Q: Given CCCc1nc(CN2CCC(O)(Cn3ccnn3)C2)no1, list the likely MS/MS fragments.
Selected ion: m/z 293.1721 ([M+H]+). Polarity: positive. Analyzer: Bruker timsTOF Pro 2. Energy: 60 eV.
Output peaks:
80.050 9 C5H6N+
82.066 16 C5H8N+
84.045 8 C4H6NO+
94.066 13 C6H8N+
95.073 6 C6H9N+
96.082 100 C6H10N+
98.061 14 C5H8NO+
112.076 24 C6H10NO+
